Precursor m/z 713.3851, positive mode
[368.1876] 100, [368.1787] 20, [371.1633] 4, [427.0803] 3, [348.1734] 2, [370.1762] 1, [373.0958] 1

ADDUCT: [2M+Na]+
FORMULA: C18H24FN5O
PRECURSOR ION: C36H48F2N10NaO2+
RDBE: 9
INSTRUMENT: Bruker timsTOF Pro 2
COLLISION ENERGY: 20/40/60 eV combined
